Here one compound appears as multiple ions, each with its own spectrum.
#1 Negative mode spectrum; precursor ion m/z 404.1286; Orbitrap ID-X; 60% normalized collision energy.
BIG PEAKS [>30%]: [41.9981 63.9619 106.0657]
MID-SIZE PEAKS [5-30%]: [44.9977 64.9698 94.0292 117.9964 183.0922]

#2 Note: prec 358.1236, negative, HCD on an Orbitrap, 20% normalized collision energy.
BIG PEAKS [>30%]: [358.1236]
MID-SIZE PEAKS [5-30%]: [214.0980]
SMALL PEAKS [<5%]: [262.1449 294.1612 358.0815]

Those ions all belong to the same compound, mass 359.1304 from 404.1286 as [M+HCOO]-; 359.1309 from 358.1236 as [M-H]-.
{"formula": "C18H21N3O3S", "fragments": "from the [M+HCOO]- precursor, 183.0922 C12H11N2-, 117.9964 C3H4NO2S-, 106.0657 C7H8N-, 63.9619 O2S-, 41.9981 CNO-", "smiles": "CN(c1ccccc1)c1ccc(C(=O)NC2CCS(=O)(=O)CC2)cn1"}
